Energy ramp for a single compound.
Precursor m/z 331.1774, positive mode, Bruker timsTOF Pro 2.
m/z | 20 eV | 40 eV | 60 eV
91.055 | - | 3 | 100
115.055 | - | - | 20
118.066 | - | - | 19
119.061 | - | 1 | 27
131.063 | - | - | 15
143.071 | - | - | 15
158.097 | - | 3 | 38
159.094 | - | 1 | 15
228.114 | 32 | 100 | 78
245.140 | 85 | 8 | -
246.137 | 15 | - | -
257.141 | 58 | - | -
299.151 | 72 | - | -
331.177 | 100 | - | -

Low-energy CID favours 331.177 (C17H23N4O3+), whereas high-energy CID favours 91.055 (C7H7+).
adduct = [M+H]+
fragments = 299.151 C16H19N4O2+; 257.141 C14H17N4O+; 245.140 C13H17N4O+; 228.114 C13H14N3O+; 91.055 C7H7+
formula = C17H22N4O3
smiles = COC(=O)CCNC(=O)c1nc(C)n(-c2ccccc2C(C)C)n1
